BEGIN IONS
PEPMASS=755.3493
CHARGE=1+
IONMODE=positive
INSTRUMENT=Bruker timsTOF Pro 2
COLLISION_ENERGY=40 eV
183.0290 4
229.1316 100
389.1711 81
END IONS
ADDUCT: [2M+Na]+
FORMULA: C19H22N6O2
PRECURSOR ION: C38H44N12NaO4+
SMILES: COc1cccc(N2CCCC(NC(=O)Nc3nc4ccccn4n3)C2)c1
